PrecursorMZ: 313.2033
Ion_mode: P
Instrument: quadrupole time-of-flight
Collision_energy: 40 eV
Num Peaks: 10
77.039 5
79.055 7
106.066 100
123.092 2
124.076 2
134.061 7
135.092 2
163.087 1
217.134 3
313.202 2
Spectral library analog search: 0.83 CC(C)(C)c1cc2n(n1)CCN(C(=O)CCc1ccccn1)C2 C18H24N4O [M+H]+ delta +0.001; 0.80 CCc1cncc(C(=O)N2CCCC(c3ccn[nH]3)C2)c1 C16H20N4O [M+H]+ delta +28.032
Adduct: [M+H]+
Which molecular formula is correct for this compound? C18H24N4O
Precursor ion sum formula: C18H25N4O+
Assign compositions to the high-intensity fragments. 134.061 C8H8NO+; 106.066 C7H8N+; 77.039 C6H5+
Write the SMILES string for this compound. CCc1ccnc(C(=O)N2CCC(c3cnn(CC)c3)CC2)c1
